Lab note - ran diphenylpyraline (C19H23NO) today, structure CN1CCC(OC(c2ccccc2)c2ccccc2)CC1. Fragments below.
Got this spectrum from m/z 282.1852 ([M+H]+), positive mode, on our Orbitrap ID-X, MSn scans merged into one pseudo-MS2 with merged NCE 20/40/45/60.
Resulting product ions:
m_z=282.1850, i=45, ann=C19H24NO+
m_z=167.0854, i=100, ann=C13H11+
m_z=166.0776, i=10, ann=C13H10+
m_z=165.0698, i=85, ann=C13H9+
m_z=164.0619, i=13, ann=C13H8+
m_z=163.0541, i=25, ann=C13H7+
m_z=162.0463, i=8
m_z=161.0385, i=6
m_z=152.0619, i=59
m_z=150.0463, i=12
m_z=139.0541, i=6
m_z=126.0463, i=5, ann=C10H6+
m_z=116.1069, i=26, ann=C6H14NO+
m_z=115.0542, i=7, ann=C9H7+
m_z=114.0913, i=10, ann=C6H12NO+
m_z=44.0495, i=9, ann=C2H6N+
